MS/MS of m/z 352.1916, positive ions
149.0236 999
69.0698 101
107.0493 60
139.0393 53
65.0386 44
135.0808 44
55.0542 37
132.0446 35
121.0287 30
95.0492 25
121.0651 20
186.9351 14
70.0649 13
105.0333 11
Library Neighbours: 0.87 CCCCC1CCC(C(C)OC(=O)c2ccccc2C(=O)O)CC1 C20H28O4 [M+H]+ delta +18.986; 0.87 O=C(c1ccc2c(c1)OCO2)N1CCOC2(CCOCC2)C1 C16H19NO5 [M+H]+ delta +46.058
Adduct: [M+H]+
Formula: C22H25NO3
Rdbe: 11
Class: Benzenoids > Tetralins
Smiles: CC1(C)CCC(C)(C)c2cc(NC(=O)c3ccc(C(=O)O)cc3)ccc21
Name: Tamibarotene
Instrument: Orbitrap ID-X
Collision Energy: NCE 60
